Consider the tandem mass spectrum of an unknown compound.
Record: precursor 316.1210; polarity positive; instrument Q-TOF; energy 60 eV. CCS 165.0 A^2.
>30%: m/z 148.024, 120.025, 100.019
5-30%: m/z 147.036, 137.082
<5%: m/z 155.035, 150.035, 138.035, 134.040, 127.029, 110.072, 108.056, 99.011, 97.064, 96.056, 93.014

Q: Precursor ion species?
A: [M+H]+
Q: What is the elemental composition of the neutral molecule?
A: C15H14FN5O2
Q: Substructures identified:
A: amide; nitrile; benzene ring; morpholine; aryl fluoride
Q: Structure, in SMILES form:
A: Cc1n[nH]c(C2CN(C(=O)c3cccc(F)c3C#N)CCO2)n1
